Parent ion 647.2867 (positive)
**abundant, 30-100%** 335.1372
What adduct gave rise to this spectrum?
[2M+Na]+
Q: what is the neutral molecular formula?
C18H20N2O3
Instrument:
Bruker timsTOF Pro 2
Which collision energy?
40 eV
Collision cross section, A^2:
264.4
